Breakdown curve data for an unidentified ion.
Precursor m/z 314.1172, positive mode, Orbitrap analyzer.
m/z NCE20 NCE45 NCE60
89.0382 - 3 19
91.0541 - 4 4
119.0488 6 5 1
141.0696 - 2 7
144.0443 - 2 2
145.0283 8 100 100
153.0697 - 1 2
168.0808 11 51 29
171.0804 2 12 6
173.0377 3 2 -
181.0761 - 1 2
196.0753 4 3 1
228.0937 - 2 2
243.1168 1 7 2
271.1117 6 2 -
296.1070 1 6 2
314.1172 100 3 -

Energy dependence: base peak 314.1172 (C21H16NO2+) at low CE -> 145.0283 (C9H5O2+) at high CE.
{"adduct": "[M+H]+", "fragments": "168.0808 C12H10N+, 145.0283 C9H5O2+, 89.0382 C7H5+", "formula": "C21H15NO2", "smiles": "O=C(Nc1ccc2c3c(cccc13)CC2)c1cc2ccccc2o1"}
